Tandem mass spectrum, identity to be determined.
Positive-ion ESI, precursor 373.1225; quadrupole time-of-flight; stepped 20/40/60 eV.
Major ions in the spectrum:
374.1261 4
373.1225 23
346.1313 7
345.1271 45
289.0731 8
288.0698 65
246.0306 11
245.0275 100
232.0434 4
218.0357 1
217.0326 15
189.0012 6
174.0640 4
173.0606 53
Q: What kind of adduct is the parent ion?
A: [M+H]+
Q: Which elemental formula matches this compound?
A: C19H20N2O4S
Q: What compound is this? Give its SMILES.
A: CC1(C)C(=O)NCCN1C(=O)c1ccc(-c2ccc3c(c2)OCCO3)s1
